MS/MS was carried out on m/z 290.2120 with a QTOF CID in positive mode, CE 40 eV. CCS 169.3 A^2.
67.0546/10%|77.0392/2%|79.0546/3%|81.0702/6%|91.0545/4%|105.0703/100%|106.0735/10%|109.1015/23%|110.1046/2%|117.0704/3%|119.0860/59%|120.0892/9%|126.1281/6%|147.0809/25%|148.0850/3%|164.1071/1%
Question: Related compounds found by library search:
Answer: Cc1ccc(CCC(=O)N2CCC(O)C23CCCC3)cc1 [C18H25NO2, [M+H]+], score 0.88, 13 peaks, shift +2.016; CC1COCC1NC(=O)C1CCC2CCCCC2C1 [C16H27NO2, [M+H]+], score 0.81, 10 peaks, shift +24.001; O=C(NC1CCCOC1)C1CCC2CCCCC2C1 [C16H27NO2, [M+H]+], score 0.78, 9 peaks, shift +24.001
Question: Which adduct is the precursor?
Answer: [M+H]+
Question: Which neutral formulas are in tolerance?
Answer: C11H27N7S (-0.5 ppm), C18H27NO2 (+1.9 ppm), C15H28FNO3 (-2.1 ppm), C13H28ClN5 (+4.8 ppm), C11H24FN7O (+7.2 ppm); 6 CHNOPSFCl formulas within 10 ppm
Question: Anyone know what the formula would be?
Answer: C18H27NO2
Question: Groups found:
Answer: amide, alcohol, benzene ring
Question: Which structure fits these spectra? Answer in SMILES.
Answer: Cc1ccc(CCC(=O)NCC2(C)CCCCC2O)cc1
